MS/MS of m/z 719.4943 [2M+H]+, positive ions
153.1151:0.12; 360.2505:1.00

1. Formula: C18H29N7O
2. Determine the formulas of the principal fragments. 360.2505 C18H30N7O+, 153.1151 C7H13N4+
3. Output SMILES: CCN1C(=O)CCC(CNCc2c(C)nnn2CC)C1c1cnn(C)c1
4. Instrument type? Bruker timsTOF Pro 2
5. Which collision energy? 20 eV
6. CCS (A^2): 269.6
